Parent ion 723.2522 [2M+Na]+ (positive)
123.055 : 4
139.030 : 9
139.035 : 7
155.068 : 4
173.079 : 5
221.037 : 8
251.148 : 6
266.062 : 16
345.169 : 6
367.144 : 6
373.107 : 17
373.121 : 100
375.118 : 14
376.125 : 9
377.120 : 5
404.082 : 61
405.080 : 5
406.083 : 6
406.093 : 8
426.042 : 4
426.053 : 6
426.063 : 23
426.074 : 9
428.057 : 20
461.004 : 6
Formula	C17H20ClFN4O
Smiles	Cc1[nH]nc(C(=O)N2CCN(c3ccc(Cl)c(F)c3)CC2C)c1C
Instrument	Bruker timsTOF Pro 2
Collision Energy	stepped 20/40/60 eV
